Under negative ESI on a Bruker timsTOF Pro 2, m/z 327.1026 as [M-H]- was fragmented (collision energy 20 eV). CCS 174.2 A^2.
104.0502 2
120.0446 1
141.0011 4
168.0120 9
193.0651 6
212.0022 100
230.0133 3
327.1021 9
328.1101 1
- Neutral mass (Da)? 328.1093
- Empirical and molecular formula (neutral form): C14H20N2O5S
- What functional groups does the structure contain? carboxylic acid, sulfonamide, benzene ring, morpholine
- Please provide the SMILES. CC1(C)CN(S(=O)(=O)NCc2cccc(C(=O)O)c2)CCO1
